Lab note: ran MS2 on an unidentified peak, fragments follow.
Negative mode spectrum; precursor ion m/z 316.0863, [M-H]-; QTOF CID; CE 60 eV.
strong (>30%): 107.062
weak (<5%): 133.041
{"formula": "C16H16ClN3O2", "name": "3-[(4-chlorophenyl)formamido]-N-(5-methylpyridin-2-yl)propanamide", "smiles": "Cc1ccc(NC(=O)CCNC(=O)c2ccc(Cl)cc2)nc1"}
